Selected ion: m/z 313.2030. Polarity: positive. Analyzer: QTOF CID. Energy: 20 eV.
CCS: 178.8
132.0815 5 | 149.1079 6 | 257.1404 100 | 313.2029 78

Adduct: [M+H]+
Formula: C18H24N4O
Fragments: 257.1404 C14H17N4O+; 149.1079 C9H13N2+; 132.0815 C9H10N+
Groups: amide, pyridine, pyrrolidine, pyrazole
Smiles: Cc1cc(C(=O)N2CCCC2c2ccccn2)nn1C(C)(C)C
Name: 2-[1-(1-tert-butyl-5-methyl-1H-pyrazole-3-carbonyl)pyrrolidin-2-yl]pyridine
